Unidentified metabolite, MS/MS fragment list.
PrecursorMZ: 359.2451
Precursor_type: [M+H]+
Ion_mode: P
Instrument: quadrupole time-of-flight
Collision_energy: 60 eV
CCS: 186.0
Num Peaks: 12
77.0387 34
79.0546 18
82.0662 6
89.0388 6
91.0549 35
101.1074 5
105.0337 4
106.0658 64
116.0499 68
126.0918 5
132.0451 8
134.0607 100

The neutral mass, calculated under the [M+H]+ assumption, is 359.2451 - 1.0073 = 358.2378 Da.
A 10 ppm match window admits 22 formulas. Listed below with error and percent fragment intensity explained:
C20H30N4O2 +2.6 ppm, 100%
C15H31ClN8 +5.0 ppm, 79%
C15H28F2N8 -7.5 ppm, 81%
Best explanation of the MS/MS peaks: C20H30N4O2 (+2.6 ppm, RDBE 8).
My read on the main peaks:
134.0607 C8H8NO+, loss of C12H23N3O
116.0499 C8H6N+, loss of C12H25N3O2
106.0658 C7H8N+, loss of C13H23N3O2
91.0549 C7H7+, loss of C13H24N4O2
77.0387 C6H5+, loss of C14H26N4O2; phenyl
Annotated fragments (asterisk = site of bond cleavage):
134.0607 *C(=O)c1ccccc1NC
106.0658 *c1ccccc1NC
77.0387 *c1ccccc1*
We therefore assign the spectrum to CNc1ccccc1C(=O)N1CCC(CC(=O)N2CCN(C)CC2)CC1, a compound of formula C20H30N4O2.
